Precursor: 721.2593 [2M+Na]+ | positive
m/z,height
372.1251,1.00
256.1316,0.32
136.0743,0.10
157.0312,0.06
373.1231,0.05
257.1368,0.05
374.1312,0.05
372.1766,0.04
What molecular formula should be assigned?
C18H23NO4S
Structure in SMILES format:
CCS(=O)(=O)CC(C)N(C)C(=O)COc1ccc2ccccc2c1
Instrument:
Bruker timsTOF Pro 2
Collision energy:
60 eV
Collision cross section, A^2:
240.4
